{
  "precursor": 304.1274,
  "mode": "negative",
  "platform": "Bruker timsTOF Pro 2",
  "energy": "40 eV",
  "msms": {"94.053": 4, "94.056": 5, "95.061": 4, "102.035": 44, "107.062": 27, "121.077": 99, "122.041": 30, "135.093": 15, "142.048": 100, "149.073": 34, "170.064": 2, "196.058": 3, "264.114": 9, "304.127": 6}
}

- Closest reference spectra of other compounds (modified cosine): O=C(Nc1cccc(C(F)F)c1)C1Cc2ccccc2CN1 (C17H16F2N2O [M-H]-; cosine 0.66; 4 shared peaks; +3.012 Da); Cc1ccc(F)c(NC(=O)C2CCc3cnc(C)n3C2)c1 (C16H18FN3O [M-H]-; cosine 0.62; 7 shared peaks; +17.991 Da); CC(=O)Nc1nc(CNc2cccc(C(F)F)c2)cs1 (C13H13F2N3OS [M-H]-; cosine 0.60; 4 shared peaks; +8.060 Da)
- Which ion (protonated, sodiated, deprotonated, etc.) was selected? [M-H]-
- Enter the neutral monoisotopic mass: 305.1340
- Formulas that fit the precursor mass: C16H17F2N3O (+2.3 ppm), C15H22ClF2NO (-3.7 ppm), C8H21F2N5O3S (+4.5 ppm), C11H20FN5O2S (+8.2 ppm); 25 CHNOPSFCl formulas within 10 ppm
- Write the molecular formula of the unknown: C16H17F2N3O
- Annotate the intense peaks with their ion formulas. 264.114 C16H14N3O-; 149.073 C8H9N2O-; 142.048 C7H6F2N-; 135.093 C8H11N2-; 122.041 C7H5FN-; 121.077 C7H9N2-; 102.035 C7H4N-; 94.053 C5H6N2-
- DBE: 9
- Detected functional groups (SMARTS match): amide; benzene ring; imidazole
- Annotated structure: Cc1ncc2n1CC(C(=O)Nc1cccc(C(F)F)c1)CC2
- Compound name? N-[3-(difluoromethyl)phenyl]-3-methyl-5H,6H,7H,8H-imidazo[1,5-a]pyridine-6-carboxamide
